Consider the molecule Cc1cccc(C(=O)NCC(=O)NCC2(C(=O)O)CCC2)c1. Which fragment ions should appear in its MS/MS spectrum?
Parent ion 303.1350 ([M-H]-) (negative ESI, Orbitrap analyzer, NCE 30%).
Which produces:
#MZ	RA	label
303.1364	28	C16H19N2O4-
259.1458	2	C15H19N2O2-
191.0828	100	C10H11N2O2-
174.0561	29	C10H8NO2-
173.0724	5	C10H9N2O-
143.0613	4	C9H7N2-
128.0716	71	C6H10NO2-
41.9981	5	CNO-
